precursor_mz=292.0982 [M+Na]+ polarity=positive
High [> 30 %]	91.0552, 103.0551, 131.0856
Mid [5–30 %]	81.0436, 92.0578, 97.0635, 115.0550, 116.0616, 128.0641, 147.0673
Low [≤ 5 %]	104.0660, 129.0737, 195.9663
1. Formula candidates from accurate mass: C13H19NO3S (+1.5 ppm), C13H17ClFN3 (-1.9 ppm), C14H12FN5 (+4.9 ppm), C11H16FN5S (-7.7 ppm); 16 CHNOPSFCl formulas within 10 ppm
2. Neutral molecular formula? C13H19NO3S
3. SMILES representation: COCCS(=O)(=O)NC1(c2ccccc2)CCC1
4. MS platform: Bruker timsTOF Pro 2
5. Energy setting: 40 eV
6. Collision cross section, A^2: 161.6
